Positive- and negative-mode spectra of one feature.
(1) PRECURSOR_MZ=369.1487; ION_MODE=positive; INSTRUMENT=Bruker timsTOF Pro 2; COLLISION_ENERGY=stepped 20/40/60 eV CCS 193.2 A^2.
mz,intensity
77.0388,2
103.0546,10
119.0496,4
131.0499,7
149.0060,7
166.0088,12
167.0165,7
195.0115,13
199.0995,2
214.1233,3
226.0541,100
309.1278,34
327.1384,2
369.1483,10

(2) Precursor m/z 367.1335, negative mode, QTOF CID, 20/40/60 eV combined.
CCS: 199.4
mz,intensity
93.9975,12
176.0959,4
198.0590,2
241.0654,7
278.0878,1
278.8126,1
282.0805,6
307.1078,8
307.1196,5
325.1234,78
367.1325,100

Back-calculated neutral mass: 368.1414 from 369.1487 as [M+H]+; 368.1408 from 367.1335 as [M-H]-.
1. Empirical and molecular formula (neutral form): C17H24N2O5S
2. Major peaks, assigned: from the [M-H]- precursor, 325.1234 C15H21N2O4S-, 282.0805 C13H16NO4S-, 241.0654 C10H13N2O3S-, 93.9975 CH4NO2S-
3. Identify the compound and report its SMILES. C(C)(=O)OC1CCN(C(=O)c2cc(C)c(C)c(S(=O)(=O)NC)c2)CC1
